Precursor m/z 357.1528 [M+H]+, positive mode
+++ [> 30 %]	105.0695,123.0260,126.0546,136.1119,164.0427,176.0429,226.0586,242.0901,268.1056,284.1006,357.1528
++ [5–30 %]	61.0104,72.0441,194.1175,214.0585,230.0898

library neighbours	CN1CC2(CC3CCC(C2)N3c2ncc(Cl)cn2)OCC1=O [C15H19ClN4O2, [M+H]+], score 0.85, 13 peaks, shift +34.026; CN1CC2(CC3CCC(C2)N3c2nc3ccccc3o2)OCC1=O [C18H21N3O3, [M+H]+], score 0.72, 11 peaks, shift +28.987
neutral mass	356.1460
candidate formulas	C13H23ClF6N2 (+0.4 ppm), C14H24N6OS2 (+0.6 ppm), C16H19F3N4O2 (-1.4 ppm), C13H20F4N4O3 (-4.6 ppm); 38 CHNOPSFCl formulas within 5 ppm
formula	C16H19F3N4O2
fragments	268.1056 C13H13F3N3+; 226.0586 C10H7F3N3+; 164.0427 C5H5F3N3+; 126.0546 C6H8NO2+; 105.0695 C8H9+
groups	lactam, piperidine, morpholine, pyrrolidine, pyrimidine, trifluoromethyl
smiles	c1(C(F)(F)F)ccnc(N2C3CCC2CC2(C3)CN(C)C(=O)CO2)n1
instrument	Orbitrap ID-X
collision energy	NCE 45
